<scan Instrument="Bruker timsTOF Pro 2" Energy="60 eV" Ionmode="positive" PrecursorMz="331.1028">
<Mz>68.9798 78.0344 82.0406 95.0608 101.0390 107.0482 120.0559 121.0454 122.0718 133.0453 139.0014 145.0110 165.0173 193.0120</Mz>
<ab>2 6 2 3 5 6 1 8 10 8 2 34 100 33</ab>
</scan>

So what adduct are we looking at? [M+H]+
Proposed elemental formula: C16H15FN4OS
Inferred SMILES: Cc1c(C(=O)NC2(c3nnc[nH]3)CCC2)sc2cccc(F)c12
Proper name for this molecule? 4-fluoro-3-methyl-N-[1-(4H-1,2,4-triazol-3-yl)cyclobutyl]-1-benzothiophene-2-carboxamide
